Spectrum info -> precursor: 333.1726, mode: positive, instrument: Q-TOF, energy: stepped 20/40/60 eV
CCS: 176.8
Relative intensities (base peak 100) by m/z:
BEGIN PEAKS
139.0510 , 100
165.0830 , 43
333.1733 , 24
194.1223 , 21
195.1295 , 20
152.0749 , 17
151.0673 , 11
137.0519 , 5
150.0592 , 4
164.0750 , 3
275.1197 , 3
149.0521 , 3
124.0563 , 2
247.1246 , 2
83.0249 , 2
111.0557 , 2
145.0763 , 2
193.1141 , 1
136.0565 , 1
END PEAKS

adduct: [M+H]+
formula: C17H21FN4O2
smiles: CCCN1CCN(C(=O)CCc2nc(C)no2)c2cc(F)ccc21
